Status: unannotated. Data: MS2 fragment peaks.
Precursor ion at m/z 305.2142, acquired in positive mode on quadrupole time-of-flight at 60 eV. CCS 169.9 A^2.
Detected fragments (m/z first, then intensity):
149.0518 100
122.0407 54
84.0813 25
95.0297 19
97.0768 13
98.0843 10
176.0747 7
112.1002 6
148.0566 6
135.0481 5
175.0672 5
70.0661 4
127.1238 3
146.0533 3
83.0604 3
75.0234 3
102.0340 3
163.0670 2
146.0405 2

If [M+H]+ is correct, the neutral compound is 305.2142 - 1.0073 = 304.2069 Da.
With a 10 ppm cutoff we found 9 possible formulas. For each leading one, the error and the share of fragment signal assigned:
C16H32O3S -1.0 ppm, 25%
C14H26F2N4O -1.8 ppm, 26%
C17H25FN4 +2.0 ppm, 100%
C9H24N10O2 -4.8 ppm, 25%
Formula C17H25FN4 matches the most product ion signal (+2.0 ppm, 7 rings plus double bonds).
Main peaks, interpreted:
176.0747 C10H9FN2+, loss of C7H17N2
149.0518 C8H6FN2+, loss of C9H20N2
148.0566 C9H7FN+, loss of C8H19N3
122.0407 C7H5FN+, loss of C10H21N3
112.1002 C6H12N2+, loss of C11H14FN2
98.0843 C5H10N2+, loss of C12H16FN2
97.0768 C5H9N2+, loss of C12H17FN2
95.0297 C6H4F+, loss of C11H22N4
84.0813 C5H10N+, loss of C12H16FN3
Interpreted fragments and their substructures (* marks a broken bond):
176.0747 *C(C)CNc1ccc(F)cc1C#N
149.0518 *CNc1ccc(F)cc1C#N
148.0566 *c1cc(F)ccc1NCC(*)C
122.0407 *c1ccc(F)cc1C#N
Result: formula C17H25FN4, SMILES CCN1CCN(CC(C)CNc2ccc(F)cc2C#N)CC1
A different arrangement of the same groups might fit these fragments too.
